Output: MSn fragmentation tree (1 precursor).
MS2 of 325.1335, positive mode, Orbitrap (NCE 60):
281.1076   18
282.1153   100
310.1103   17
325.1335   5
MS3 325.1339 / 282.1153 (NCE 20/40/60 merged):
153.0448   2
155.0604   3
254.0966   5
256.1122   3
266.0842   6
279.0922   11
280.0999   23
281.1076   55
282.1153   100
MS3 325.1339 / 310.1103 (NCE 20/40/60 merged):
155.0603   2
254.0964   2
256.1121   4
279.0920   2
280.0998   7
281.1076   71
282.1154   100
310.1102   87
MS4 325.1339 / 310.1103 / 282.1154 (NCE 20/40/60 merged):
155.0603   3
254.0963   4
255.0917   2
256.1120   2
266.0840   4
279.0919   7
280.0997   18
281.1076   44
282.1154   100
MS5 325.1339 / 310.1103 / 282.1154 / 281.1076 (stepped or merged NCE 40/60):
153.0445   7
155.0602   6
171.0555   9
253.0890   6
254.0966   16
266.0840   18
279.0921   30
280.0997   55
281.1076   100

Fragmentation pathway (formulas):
C22H17N2O+, minus C2H3O gives C20H14N2+
C22H17N2O+, minus CH3 gives C21H14N2O+, minus CO gives C20H14N2+, minus H gives C20H13N2+
- Adduct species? [M+H]+
- What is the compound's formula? C22H16N2O
- Please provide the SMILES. COc1ccc2[nH]c3c(-c4cccc5ccccc45)nccc3c2c1
